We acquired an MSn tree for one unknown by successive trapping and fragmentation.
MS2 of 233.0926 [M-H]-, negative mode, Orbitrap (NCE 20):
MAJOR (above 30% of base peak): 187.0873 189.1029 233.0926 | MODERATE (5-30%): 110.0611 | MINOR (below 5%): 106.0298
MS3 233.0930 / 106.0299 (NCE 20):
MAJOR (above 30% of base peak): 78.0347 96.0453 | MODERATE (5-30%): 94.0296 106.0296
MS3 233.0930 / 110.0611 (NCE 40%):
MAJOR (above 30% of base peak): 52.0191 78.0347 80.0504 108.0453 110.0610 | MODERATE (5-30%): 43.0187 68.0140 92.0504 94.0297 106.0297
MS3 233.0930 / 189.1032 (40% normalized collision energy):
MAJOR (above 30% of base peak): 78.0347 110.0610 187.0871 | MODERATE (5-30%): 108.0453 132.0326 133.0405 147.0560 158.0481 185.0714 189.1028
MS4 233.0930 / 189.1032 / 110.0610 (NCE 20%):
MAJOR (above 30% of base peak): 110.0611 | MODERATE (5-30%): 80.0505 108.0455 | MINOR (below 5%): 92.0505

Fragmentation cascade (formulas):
C12H13N2O3-, minus C6H9NO2 gives C6H4NO-
C12H13N2O3-, minus C6H5NO2 gives C6H8NO-
C12H13N2O3-, minus CO2 gives C11H13N2O-, minus C5H5N gives C6H8NO-
Formula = C12H14N2O3
Smiles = O=C(O)C1CCCCN1C(=O)c1cccnc1
